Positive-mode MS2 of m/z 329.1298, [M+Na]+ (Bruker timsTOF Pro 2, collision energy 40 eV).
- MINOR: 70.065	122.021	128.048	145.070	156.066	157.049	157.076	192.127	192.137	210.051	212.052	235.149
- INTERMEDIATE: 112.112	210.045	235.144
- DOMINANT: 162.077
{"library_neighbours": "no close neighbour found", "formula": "C16H22N2O2S", "precursor_ion": "C16H22N2NaO2S+", "fragments": "162.077 C7H11N2NaO+", "groups": "benzene ring", "smiles": "CCC(c1ccccc1)S(=O)Cc1nnc(C(C)(C)C)o1"}
